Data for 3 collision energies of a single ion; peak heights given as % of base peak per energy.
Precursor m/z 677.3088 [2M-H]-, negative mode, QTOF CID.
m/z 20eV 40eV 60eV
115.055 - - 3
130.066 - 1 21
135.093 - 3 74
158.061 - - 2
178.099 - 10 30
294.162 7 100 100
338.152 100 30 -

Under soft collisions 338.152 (C19H20N3O3-) leads; under hard collisions 294.162 (C18H20N3O-) leads.
Question: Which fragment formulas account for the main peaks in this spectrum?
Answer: 338.152 C19H20N3O3-; 294.162 C18H20N3O-; 178.099 C9H12N3O-; 135.093 C8H11N2-; 130.066 C9H8N-
Question: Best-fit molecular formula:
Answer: C19H21N3O3
Question: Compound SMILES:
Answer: Cc1nc(C(C)C)ncc1C(=O)NC1CC(C(=O)O)c2ccccc21
